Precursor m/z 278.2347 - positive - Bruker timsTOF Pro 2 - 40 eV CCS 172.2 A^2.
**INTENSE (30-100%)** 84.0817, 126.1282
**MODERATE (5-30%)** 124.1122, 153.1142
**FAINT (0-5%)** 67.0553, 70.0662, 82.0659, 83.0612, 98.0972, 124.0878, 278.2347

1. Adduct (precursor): [M+H]+
2. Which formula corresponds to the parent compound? C15H27N5
3. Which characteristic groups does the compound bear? tertiary amine; aniline nitrogen; piperidine; pyrimidine
4. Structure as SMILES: CC(C)N1CCC(N(C)c2ccnc(N(C)C)n2)CC1
